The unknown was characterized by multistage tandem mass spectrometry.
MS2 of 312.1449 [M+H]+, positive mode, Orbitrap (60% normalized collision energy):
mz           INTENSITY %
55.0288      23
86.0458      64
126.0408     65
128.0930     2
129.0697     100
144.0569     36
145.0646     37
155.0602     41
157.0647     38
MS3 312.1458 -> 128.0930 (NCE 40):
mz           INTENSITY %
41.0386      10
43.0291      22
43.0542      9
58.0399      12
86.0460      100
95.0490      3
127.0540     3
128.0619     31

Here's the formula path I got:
C16H18N5O2+ -(C12H8O2)-> C4H10N5+
Formula	C16H17N5O2
Name	2-(2-naphthyloxy)-N-(2-propyl-2H-tetraazol-5-yl)acetamide
Smiles	CCCn1nnc(NC(=O)COc2ccc3ccccc3c2)n1
